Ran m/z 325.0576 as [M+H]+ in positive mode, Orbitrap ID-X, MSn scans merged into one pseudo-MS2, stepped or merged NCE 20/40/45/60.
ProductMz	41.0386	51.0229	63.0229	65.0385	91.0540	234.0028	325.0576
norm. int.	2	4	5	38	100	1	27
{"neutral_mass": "324.0503", "formula": "C16H12N4S2", "fragments": "91.0540 C7H7+", "rdbe": "13", "smiles": "c1ccc(CNc2nc(-c3ccc4nsnc4c3)cs2)cc1"}
